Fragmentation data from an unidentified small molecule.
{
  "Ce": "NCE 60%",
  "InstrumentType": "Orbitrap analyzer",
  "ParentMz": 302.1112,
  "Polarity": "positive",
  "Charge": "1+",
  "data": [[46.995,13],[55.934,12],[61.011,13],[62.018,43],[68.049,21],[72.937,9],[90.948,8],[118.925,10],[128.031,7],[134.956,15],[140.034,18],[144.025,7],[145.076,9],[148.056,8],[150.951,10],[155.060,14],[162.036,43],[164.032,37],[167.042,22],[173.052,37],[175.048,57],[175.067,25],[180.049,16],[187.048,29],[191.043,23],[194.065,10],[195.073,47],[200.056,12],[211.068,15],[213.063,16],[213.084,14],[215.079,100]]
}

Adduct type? [M+H]+
Molecular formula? C13H14F3N3O2
What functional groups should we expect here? aniline nitrogen; carbamate; pyridine; pyrrolidine; trifluoromethyl
Elucidated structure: O=C1OCCN1C1CCN(c2cccc(C(F)(F)F)n2)C1
